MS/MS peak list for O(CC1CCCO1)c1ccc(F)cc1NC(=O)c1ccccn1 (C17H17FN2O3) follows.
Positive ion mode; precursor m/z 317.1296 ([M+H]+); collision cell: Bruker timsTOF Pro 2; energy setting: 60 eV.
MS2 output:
big peaks (30-100%): 78.0341. mid-size peaks (5-30%): 215.0625. small peaks (0-5%): 67.0544,187.0665.
Ion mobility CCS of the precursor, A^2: 168.1
